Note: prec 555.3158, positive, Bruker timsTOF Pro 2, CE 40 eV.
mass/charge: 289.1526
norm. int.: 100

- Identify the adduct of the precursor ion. [2M+Na]+
- Best-fit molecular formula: C14H22N2O3
- What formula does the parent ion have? C28H44N4NaO6+
- Main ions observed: 289.1526 C14H22N2NaO3+
